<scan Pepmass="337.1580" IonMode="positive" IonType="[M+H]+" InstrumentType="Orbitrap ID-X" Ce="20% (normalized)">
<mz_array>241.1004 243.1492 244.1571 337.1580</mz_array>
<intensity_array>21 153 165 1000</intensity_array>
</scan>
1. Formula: C17H24N2O3S
2. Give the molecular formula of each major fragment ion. 244.1571 C15H20N2O+, 243.1492 C15H19N2O+
3. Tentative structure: CCS(=O)(=O)N1CCCc2ccc(NC(=O)C3CCCC3)cc21
